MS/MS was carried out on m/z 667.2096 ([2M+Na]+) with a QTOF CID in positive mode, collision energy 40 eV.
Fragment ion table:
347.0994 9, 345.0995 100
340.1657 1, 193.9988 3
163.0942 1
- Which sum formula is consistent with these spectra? C14H18N4O3S
- Connectivity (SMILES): COc1ccccc1CN(C)C(=O)CSc1n[nH]c(=O)n1C
